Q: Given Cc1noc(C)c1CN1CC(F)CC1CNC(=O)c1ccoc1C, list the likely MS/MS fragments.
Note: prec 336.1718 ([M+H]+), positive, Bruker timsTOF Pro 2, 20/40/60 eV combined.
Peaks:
110.0603 [100], 227.1194 [99], 109.0286 [56], 336.1722 [53], 68.0497 [49], 210.0927 [13], 102.0717 [12], 239.1192 [6], 225.1044 [2]
